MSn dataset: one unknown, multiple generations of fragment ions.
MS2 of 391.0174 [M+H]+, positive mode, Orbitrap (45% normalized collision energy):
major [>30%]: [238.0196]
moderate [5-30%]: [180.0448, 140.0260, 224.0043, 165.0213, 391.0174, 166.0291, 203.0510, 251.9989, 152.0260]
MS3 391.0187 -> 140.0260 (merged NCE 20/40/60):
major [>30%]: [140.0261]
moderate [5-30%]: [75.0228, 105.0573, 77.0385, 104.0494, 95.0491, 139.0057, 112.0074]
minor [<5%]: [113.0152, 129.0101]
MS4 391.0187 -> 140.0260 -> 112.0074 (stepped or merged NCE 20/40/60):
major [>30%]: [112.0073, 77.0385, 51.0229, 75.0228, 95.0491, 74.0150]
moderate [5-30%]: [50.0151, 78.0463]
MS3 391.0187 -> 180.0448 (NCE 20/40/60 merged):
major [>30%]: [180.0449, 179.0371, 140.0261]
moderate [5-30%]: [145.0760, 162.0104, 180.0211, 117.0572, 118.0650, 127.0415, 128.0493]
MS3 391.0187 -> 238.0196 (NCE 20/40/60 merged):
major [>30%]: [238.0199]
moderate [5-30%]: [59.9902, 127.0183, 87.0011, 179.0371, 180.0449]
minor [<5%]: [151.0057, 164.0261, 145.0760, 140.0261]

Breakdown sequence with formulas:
C17H13Cl2N4OS+ -(C10H6ClN3OS)-> C7H7ClN+ -(CH2N)-> C6H5Cl+
C17H13Cl2N4OS+ -(C7H4ClNO)-> C10H9ClN3S+
FORMULA	C17H12Cl2N4OS
SMILES	O=C1CN2NC(=S)N(c3ccc(Cl)cc3)C2=CN1c1ccc(Cl)cc1
